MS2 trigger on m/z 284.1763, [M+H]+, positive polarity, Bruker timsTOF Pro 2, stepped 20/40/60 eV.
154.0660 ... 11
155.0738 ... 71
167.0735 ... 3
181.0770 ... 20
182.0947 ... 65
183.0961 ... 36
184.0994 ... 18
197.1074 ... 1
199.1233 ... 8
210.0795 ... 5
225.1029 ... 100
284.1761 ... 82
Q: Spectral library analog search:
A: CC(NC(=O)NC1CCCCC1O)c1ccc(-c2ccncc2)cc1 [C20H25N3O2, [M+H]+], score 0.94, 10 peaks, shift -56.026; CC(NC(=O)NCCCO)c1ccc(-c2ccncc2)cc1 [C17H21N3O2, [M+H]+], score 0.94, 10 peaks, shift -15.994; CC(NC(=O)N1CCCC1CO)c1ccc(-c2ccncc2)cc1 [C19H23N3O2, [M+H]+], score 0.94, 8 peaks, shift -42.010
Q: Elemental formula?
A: C17H21N3O
Q: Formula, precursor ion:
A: C17H22N3O+
Q: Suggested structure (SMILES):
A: CC(C)NC(=O)NC(C)c1ccc(-c2ccncc2)cc1
